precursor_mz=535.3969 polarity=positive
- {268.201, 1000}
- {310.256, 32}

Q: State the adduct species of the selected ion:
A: [2M+H]+
Q: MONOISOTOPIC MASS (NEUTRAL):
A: 267.1947
Q: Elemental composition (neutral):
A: C14H25N3O2
Q: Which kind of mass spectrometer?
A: Bruker timsTOF Pro 2
Q: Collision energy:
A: 20 eV
Q: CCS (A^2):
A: 232.8
